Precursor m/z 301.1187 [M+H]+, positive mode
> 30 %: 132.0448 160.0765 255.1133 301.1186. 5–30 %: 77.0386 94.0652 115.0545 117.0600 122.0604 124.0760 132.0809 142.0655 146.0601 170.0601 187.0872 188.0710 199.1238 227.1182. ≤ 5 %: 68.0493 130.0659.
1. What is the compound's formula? C16H16N2O4
2. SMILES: Cc1nc(C2CC2)oc1C(=O)Nc1cccc(CC(=O)O)c1
3. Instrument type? Bruker timsTOF Pro 2
4. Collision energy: stepped 20/40/60 eV
5. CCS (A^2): 162.9
